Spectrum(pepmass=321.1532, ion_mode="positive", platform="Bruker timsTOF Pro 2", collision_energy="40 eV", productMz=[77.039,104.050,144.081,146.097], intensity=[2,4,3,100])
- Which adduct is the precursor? [M+H]+
- Deduce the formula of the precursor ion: C16H19F2N4O+
- Neutral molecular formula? C16H18F2N4O
- What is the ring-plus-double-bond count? 9
- Predicted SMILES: c1ccccc1N1CCCC1C(=O)Nc1ccn(CC(F)F)n1
